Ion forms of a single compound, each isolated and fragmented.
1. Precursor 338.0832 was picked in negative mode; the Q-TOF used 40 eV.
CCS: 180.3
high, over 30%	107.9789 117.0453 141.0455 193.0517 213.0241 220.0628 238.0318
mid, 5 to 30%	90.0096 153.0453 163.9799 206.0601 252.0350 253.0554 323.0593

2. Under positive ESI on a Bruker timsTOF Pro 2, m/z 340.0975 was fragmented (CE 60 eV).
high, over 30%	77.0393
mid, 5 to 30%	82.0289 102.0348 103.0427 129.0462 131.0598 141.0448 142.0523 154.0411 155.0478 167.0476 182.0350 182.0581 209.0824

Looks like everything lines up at 339.0905 from 338.0832 as [M-H]-; 339.0902 from 340.0975 as [M+H]+ neutral.
What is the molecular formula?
C15H13N7OS
Note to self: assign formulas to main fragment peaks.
from the [M-H]- precursor, 323.0593 C14H9N7OS-, 213.0241 C10H5N4S-, 193.0517 C11H5N4-, 153.0453 C10H5N2-, 90.0096 C4N3-
Compound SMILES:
CSc1nn(-c2ccccc2)c(NC(=O)c2cnnn2C)c1C#N
Library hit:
N-[4-cyano-3-(methylsulfanyl)-1-phenyl-1H-pyrazol-5-yl]-1-methyl-1H-1,2,3-triazole-5-carboxamide
